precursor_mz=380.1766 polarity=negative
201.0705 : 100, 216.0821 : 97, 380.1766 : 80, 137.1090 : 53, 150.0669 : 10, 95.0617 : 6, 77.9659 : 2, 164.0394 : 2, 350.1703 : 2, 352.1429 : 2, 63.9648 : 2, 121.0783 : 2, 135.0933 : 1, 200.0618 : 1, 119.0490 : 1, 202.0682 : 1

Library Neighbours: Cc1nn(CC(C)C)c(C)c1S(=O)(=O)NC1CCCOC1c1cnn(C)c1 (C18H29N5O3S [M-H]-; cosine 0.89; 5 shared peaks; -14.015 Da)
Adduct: [M-H]-
Neutral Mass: 381.1835
Formula: C17H27N5O3S
Precursor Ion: C17H26N5O3S-
Smiles: CCc1nn(C)c(CC)c1S(=O)(=O)NC1CCOC1c1cnn(CC)c1
Instrument: Bruker timsTOF Pro 2
Collision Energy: 40 eV
Ccs: 189.0
